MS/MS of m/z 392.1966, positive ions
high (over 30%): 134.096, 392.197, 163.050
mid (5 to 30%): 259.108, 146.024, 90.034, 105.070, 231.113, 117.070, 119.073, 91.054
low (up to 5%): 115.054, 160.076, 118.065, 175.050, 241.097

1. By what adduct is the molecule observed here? [M+H]+
2. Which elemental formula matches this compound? C23H25N3O3
3. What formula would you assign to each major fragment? 259.108 C14H15N2O3+; 163.050 C8H7N2O2+; 146.024 C8H4NO2+; 134.096 C9H12N+; 105.070 C8H9+
4. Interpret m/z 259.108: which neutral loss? C9H11N
5. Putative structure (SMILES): O=C(CCCCCn1c(=O)[nH]c2ccccc2c1=O)N1CCc2ccccc2C1
6. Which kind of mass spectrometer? Orbitrap ID-X, MSn scans merged into one pseudo-MS2
7. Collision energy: NCE 20/30/40/60 merged
